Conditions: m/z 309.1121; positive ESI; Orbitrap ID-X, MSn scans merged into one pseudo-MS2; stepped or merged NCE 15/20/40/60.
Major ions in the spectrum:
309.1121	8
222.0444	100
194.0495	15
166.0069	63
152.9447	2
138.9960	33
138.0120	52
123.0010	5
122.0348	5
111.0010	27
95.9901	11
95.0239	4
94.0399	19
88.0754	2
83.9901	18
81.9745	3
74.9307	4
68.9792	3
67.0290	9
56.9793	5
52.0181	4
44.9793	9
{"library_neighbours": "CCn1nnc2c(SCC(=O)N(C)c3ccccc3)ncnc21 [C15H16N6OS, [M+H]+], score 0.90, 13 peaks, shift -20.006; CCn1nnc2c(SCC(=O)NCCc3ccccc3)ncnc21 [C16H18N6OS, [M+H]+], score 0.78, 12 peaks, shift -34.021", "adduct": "[M+H]+", "neutral_mass": "308.1055", "candidate_formulas": "C11H17F5O4 (+0.4 ppm), C9H14F2N6O4 (+1.2 ppm), C12H16N6O2S (-2.3 ppm), C12H13F5N4 (-3.9 ppm); 29 CHNOPSFCl formulas within 5 ppm", "formula": "C12H16N6O2S", "smiles": "C(Sc1ncnc2c1nnn2CC)C(=O)N1CCOCC1"}
